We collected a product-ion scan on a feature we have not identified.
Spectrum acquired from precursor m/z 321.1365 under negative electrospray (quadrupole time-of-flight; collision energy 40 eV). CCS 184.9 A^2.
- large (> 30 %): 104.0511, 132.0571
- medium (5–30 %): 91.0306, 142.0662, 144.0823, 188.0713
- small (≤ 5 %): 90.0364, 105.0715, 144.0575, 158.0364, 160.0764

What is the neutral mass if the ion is [M-H]-? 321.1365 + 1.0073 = 322.1438 Da.
38 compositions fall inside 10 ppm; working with C18H18N4O2 (+2.5 ppm; RDBE 12).
Fragment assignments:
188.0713 C11H10NO2-, loss of C7H7N3
158.0364 C8H4N3O-, loss of C10H13NO
144.0823 C10H10N-, loss of C8H7N3O2
142.0662 C10H8N-, loss of C8H9N3O2
132.0571 C7H6N3-, loss of C11H11NO2
104.0511 C7H6N-, loss of C11H11N3O2
Candidate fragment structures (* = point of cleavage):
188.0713 *C(=O)CNC(=O)c1c(C)cccc1C
158.0364 *C(=O)Nc1ccc2c[nH]nc2c1
132.0571 *Nc1ccc2c[nH]nc2c1
Spectrum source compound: Cc1cccc(C)c1C(=O)NCC(=O)Nc1ccc2c[nH]nc2c1, C18H18N4O2.
